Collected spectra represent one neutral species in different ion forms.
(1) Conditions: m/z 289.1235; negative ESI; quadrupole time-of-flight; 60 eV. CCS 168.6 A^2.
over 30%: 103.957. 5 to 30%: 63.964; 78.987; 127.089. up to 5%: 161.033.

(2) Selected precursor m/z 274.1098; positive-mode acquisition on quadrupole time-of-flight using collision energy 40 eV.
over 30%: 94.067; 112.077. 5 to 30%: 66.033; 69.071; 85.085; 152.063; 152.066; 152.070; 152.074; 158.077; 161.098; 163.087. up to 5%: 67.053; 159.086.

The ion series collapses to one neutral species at 290.1308 from 289.1235 as [M-H]-, 290.1291 from 274.1098 as [M+H-NH3]+.
Which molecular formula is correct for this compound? C12H22N2O4S
Main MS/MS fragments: from the [M+H-NH3]+ precursor, 152.074 C5H14NO2S+, 152.070 C8H10NO2+, 112.077 C6H10NO+, 94.067 C6H8N+, 69.071 C5H9+
Structure, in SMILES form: CC(C)CS(=O)(=O)CC(=O)N1CCCC(C(N)=O)C1
Assigned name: 1-[2-(2-methylpropanesulfonyl)acetyl]piperidine-3-carboxamide
